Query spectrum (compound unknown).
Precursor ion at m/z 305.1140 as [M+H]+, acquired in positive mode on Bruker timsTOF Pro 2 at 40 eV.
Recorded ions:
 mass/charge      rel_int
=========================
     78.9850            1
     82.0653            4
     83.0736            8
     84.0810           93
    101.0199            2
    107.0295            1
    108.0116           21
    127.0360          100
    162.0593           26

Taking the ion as [M+H]+, the neutral mass is 305.1140 - 1.0073 = 304.1067 Da.
Formula: C13H18F2N2O2S, +3.3 ppm, RDBE 5 (one of 49 candidates at 10 ppm).
Peak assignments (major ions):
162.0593 C6H12NO2S+, loss of C7H7F2N
127.0360 C7H5F2+, loss of C6H14N2O2S
108.0116 C2H6NO2S+, loss of C11H13F2N
84.0810 C5H10N+, loss of C8H9F2NO2S; tetrahydropyridinium (piperidine type)
83.0736 C5H9N+, loss of C8H10F2NO2S
82.0653 C5H8N+, loss of C8H11F2NO2S
It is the C13H18F2N2O2S compound drawn as CS(=O)(=O)N1CCC(NCc2cc(F)ccc2F)CC1.
